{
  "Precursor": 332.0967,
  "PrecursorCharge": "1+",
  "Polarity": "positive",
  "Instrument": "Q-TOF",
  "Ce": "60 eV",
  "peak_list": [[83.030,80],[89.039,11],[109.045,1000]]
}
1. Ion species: [M+H]+
2. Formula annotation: C17H15ClFN3O
3. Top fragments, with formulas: 109.045 C7H6F+
4. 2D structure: CN(Cc1ccc(F)cc1)Cc1nnc(-c2ccc(Cl)cc2)o1
